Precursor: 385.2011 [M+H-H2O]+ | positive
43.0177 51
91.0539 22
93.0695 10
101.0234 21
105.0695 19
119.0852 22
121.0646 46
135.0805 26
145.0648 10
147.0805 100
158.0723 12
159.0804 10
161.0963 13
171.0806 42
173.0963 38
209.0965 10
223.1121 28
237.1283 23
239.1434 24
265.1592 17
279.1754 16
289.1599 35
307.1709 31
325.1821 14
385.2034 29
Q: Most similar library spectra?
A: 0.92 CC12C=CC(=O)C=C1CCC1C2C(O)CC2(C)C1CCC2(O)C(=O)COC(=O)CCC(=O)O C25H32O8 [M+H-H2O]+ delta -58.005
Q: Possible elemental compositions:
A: C14H32FN4O6P (+0.1 ppm), C23H30O6 (+0.4 ppm), C9H24F6N10O (+1.3 ppm), C16H36ClFN4S2 (-2.5 ppm), C22H25F3N4 (+3.1 ppm); 46 CHNOPSFCl formulas within 5 ppm
Q: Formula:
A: C23H30O6
Q: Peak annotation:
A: 147.0805 C10H11O+; 121.0646 C8H9O+; 43.0177 C2H3O+
Q: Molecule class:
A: Pregnane steroids
Q: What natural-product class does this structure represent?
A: Terpenoids > Steroids > Pregnane steroids
Q: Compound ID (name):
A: prednisolone acetate
Q: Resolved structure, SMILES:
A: CC(=O)OCC(=O)C1(O)CCC2C3CCC4=CC(=O)C=CC4(C)C3C(O)CC21C
Q: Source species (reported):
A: Rehmannia glutinosa
Q: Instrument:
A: Orbitrap ID-X
Q: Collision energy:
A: NCE 20/30/60 merged
